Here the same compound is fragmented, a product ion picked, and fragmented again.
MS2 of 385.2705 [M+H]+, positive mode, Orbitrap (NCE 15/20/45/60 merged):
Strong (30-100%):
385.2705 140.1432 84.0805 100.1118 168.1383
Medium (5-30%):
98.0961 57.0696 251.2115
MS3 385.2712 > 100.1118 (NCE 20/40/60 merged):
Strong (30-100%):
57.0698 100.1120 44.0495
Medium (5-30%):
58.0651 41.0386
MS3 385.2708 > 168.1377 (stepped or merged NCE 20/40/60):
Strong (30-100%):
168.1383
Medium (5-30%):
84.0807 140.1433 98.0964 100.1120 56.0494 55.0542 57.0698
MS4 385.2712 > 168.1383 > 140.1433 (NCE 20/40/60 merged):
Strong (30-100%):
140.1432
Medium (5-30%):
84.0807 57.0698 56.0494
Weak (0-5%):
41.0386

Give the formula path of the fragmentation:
C21H33N6O+ -(C15H19N5O)-> C6H14N+
C21H33N6O+ -(C11H15N5)-> C10H18NO+ -(CO)-> C9H18N+
1. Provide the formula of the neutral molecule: C21H32N6O
2. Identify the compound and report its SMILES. CC(C)CN1CCCC(C(=O)NCC(Nc2ncnn3cccc23)C2CC2)C1
